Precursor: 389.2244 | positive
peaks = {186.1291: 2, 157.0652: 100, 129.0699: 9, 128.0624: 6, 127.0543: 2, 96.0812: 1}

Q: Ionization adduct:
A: [M+H]+
Q: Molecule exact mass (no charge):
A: 388.2162
Q: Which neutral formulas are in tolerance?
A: C22H29FN2O3 (+2.3 ppm), C17H30ClFN6O (+4.5 ppm), C11H29FN8O6 (-5.9 ppm), C14H30F2N4O6 (+9.7 ppm); 66 CHNOPSFCl formulas within 10 ppm
Q: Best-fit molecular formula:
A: C22H29FN2O3
Q: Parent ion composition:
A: C22H30FN2O3+
Q: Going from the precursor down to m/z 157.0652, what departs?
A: C11H21FN2O2
Q: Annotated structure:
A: CC(C)C(F)C(=O)NCC1(O)CCN(C(=O)c2ccc3c(c2)CCC=C3)CC1
Q: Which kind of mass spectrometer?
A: Bruker timsTOF Pro 2
Q: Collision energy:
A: 40 eV
Q: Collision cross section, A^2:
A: 203.1
